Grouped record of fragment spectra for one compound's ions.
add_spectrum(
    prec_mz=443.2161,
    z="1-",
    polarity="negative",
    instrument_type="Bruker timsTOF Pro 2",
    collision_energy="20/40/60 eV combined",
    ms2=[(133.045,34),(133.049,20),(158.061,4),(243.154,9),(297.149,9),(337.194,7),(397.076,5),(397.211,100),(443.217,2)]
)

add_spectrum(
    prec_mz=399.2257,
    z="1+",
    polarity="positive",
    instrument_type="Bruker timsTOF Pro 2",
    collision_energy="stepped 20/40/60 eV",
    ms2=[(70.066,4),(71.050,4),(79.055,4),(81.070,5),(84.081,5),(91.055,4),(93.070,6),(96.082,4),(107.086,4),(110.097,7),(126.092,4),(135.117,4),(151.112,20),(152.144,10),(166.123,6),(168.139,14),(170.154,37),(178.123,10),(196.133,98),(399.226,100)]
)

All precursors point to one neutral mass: 398.2179 from 443.2161 as [M+HCOO]-; 398.2184 from 399.2257 as [M+H]+.
{"formula": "C21H29F3N2O2", "fragments": "from the [M+H]+ precursor, 196.133 C11H18NO2+; 178.123 C11H16NO+; 170.154 C10H20NO+; 168.139 C10H18NO+; 152.144 C10H18N+", "smiles": "O=C(NCC(Cc1ccccc1)C(F)(F)F)N1CCCC(C2CCCCO2)C1"}
